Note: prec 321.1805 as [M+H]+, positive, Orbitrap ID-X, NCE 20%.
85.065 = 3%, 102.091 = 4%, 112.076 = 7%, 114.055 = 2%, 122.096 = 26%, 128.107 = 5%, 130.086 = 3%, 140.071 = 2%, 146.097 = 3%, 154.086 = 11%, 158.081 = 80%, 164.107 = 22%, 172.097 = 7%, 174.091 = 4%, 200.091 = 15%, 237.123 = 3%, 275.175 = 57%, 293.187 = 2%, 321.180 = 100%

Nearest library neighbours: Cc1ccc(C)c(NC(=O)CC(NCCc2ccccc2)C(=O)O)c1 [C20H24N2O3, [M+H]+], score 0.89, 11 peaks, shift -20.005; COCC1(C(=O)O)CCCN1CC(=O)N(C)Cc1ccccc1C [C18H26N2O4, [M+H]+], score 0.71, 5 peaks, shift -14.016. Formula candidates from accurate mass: C17H24N2O4 (-1.2 ppm), C12H24F4N2O3 (+2.9 ppm), C18H25FN2S (+3.0 ppm), C8H23F3N8S (+4.3 ppm); 14 CHNOPSFCl formulas within 5 ppm. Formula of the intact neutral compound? C17H24N2O4. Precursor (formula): C17H25N2O4+. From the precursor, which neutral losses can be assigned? CH2O2 (formic acid (or H2O + CO)) to 275.175. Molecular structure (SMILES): O=C(O)C(CC(=O)Nc1ccccc1CC)NCC1CCCO1.
